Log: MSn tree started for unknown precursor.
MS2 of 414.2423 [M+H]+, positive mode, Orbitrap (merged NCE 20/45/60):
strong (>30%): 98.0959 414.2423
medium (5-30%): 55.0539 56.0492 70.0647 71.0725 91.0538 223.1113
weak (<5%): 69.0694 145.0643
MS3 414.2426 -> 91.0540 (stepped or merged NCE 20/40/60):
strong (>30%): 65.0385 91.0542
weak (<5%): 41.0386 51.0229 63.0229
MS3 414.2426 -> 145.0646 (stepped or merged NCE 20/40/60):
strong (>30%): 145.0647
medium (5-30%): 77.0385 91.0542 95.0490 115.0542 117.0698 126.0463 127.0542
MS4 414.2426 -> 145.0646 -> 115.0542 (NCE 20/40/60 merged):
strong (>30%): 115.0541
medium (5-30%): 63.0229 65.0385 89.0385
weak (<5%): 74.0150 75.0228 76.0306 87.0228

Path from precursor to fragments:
C28H32NO2+ -(C21H25NO2)-> C7H7+
C28H32NO2+ -(C18H23NO)-> C10H9O+ -(CH2O)-> C9H7+
Q: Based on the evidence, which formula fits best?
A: C28H31NO2
Q: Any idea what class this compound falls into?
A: Phenylnaphthalenes
Q: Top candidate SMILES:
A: C1CCN(CCOc2ccc(C3c4ccc(O)cc4CCC3c3ccccc3)cc2)C1
Q: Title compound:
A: Lasofoxifene
